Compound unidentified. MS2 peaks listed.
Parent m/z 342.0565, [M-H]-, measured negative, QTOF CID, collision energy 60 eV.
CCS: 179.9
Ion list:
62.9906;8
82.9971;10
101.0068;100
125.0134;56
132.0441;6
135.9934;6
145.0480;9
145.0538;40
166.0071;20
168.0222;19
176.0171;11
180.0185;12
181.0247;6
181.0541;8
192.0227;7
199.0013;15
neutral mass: 343.0645
fragments: 132.0441 C8H6NO-; 125.0134 C7H6Cl-; 101.0068 C4H5OS-; 62.9906 CH3OS-
formula: C15H18ClNO4S
rdbe: 7
smiles: Cc1cc(Cl)ccc1C(=O)N1CCC(C(=O)O)(S(C)=O)CC1
